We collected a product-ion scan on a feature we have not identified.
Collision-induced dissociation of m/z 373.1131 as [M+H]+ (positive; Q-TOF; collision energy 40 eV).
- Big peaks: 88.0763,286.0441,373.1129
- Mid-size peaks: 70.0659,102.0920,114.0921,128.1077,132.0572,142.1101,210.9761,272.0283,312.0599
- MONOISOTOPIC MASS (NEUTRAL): 372.1049
- Elemental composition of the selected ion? C16H26BrN2O3+
- Interpreted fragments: 286.0441 C12H17BrNO2+; 272.0283 C11H15BrNO2+; 132.0572 C9H8O+; 88.0763 C4H10NO+; 70.0659 C4H8N+
- What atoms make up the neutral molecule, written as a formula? C16H25BrN2O3
- Structure, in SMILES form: CC1CN(CC(O)COc2cccc(Br)c2)CCN1CCO
- Name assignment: 1-(3-bromophenoxy)-3-[4-(2-hydroxyethyl)-3-methylpiperazin-1-yl]propan-2-ol
